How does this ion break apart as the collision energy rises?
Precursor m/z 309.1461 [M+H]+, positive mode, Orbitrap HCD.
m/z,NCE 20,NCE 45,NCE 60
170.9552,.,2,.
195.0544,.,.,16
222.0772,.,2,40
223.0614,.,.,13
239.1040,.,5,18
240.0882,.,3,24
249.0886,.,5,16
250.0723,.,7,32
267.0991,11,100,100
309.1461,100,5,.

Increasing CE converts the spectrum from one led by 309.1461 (C16H17N6O+) to one led by 267.0991 (C13H11N6O+).
{"fragments": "267.0991 C13H11N6O+; 250.0723 C13H8N5O+; 249.0886 C13H9N6+; 239.1040 C12H11N6+; 222.0772 C12H8N5+", "formula": "C16H16N6O", "class": "Indoles and derivatives / Hydroxyindoles", "smiles": "c1nc(N)c2c(-c3cc4cc(O)ccc4[nH]3)nn(C(C)C)c2n1"}
